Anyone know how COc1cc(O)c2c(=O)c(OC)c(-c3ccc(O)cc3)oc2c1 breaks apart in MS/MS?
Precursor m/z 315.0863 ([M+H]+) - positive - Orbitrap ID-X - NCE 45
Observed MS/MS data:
- Major (above 30% of base peak): 300.0627 [C16H12O6+]
- Moderate (5-30%): 229.0496,257.0443 [C14H9O5+],271.0600 [C15H11O5+],272.0680 [C15H12O5+],299.0550 [C16H11O6+],315.0862 [C17H15O6+]
- Minor (below 5%): 121.0283
